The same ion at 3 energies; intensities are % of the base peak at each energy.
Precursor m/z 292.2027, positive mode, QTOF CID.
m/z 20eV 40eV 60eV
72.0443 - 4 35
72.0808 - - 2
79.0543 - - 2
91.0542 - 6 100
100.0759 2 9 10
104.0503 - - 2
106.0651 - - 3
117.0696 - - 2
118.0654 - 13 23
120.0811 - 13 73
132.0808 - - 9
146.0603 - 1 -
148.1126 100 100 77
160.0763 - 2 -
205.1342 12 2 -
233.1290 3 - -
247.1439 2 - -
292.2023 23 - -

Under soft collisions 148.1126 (C10H14N+) leads; under hard collisions 91.0542 (C7H7+) leads.
ADDUCT: [M+H]+
FORMULA: C16H25N3O2
SMILES: CCN(C)C(C(=O)NCCC(=O)N(C)C)c1ccccc1
NAME: 3-{2-[ethyl(methyl)amino]-2-phenylacetamido}-N,N-dimethylpropanamide
